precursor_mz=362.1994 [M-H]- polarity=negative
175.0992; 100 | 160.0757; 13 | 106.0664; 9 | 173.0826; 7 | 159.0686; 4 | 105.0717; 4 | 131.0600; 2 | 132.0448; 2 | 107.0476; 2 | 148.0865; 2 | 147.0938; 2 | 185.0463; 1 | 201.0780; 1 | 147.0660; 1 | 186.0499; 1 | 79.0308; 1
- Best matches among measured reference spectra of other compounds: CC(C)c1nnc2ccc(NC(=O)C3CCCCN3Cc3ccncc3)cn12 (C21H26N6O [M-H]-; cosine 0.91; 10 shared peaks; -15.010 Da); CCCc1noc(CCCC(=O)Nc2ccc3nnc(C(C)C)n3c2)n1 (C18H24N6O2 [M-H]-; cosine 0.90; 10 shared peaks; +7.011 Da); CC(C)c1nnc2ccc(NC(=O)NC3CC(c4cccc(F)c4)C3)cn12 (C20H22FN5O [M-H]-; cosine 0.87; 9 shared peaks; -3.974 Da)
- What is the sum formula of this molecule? C21H25N5O
- Assigned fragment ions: 175.0992 C9H11N4-; 173.0826 C9H9N4-; 160.0757 C10H10NO-; 159.0686 C8H7N4-; 105.0717 C8H9-
- List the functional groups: urea; benzene ring; pyridine
- Please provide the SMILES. CC(C)c1nnc2ccc(NC(=O)N3CCCc4ccccc4CC3)cn12
- Instrument: Bruker timsTOF Pro 2
- CE: 60 eV
- CCS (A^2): 197.9
